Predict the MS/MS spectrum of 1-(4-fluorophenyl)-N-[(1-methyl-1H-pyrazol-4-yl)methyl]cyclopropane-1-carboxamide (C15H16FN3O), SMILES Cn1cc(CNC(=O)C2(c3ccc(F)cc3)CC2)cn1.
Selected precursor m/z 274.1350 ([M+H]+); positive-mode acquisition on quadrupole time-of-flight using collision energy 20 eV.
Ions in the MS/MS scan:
83.062:26 95.061:70 135.061:17 163.056:13 274.136:100
